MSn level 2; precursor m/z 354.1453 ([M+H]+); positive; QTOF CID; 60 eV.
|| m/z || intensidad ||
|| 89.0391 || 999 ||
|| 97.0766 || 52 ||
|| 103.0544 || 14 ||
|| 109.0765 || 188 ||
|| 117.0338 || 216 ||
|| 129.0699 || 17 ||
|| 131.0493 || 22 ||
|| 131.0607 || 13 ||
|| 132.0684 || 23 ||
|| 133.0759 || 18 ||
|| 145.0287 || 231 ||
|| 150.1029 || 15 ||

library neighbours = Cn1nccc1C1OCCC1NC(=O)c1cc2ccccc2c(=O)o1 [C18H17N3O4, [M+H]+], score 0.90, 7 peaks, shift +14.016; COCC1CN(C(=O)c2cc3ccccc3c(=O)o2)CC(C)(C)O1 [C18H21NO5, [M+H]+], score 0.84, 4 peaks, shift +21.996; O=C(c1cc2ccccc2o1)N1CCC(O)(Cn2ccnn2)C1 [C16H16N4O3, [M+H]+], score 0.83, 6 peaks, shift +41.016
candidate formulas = C10H21FN7O4P (+1.0 ppm), C19H19N3O4 (+1.3 ppm), C13H21F2N3O6 (-5.1 ppm); 67 CHNOPSFCl formulas within 10 ppm
formula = C19H19N3O4
rdbe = 12
groups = amide, benzene ring, pyrazole
smiles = Cc1c(C2OCCC2NC(=O)c2cc3ccccc3c(=O)o2)cnn1C
